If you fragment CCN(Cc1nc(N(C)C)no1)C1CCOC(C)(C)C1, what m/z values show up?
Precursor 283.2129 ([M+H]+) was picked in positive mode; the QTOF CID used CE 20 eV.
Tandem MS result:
30-100%: [114.092,170.155]
5-30%: [283.213]
0-5%: [86.098,113.097,197.140,209.141,227.151]
CCS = 170.2
